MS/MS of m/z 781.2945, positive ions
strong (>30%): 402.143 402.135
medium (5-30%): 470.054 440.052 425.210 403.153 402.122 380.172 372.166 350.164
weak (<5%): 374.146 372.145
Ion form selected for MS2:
[2M+Na]+
Anyone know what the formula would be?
C19H20F3N3O2
Instrument:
Bruker timsTOF Pro 2
Which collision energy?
20 eV
Collision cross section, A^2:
279.5
